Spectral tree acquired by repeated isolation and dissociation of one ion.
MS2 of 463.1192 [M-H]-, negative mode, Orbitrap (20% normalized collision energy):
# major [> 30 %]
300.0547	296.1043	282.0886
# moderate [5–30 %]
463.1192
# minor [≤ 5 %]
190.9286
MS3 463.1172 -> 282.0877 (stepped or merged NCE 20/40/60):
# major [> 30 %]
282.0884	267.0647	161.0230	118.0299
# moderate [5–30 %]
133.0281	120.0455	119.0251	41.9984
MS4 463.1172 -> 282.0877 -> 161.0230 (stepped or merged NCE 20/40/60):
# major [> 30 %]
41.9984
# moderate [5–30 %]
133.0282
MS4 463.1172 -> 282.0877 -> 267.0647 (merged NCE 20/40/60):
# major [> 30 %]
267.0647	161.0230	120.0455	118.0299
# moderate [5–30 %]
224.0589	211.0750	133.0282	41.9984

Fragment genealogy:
C24H20ClN4O4- -(C9H8ClNO)-> C15H12N3O3- -(C8H9O)-> C7H3N3O2-
C24H20ClN4O4- -(C9H8ClNO)-> C15H12N3O3- -(CH3)-> C14H9N3O3-
Q: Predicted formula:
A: C24H21ClN4O4
Q: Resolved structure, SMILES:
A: COc1ccc(Cn2c(=O)c3ncccc3n(CC(=O)NCc3ccccc3Cl)c2=O)cc1
